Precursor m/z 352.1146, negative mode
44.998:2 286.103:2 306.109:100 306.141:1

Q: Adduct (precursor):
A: [M+HCOO]-
Q: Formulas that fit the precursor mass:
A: C12H19F2N3O2S (-0.7 ppm), C9H18ClN7O3 (+1.4 ppm), C10H13F4N7 (-1.5 ppm), C7H20ClF2N7S (+2.1 ppm), C15H18FN3OS (+3.0 ppm); 17 CHNOPSFCl formulas within 5 ppm
Q: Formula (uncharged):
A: C12H19F2N3O2S
Q: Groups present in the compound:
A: sulfonamide; pyrazole
Q: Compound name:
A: N-(4,4-difluorocyclohexyl)-1-(propan-2-yl)-1H-pyrazole-4-sulfonamide
Q: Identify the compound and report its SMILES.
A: C1(F)(F)CCC(NS(=O)(=O)c2cnn(C(C)C)c2)CC1
Q: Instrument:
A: Orbitrap ID-X
Q: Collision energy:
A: NCE 20%
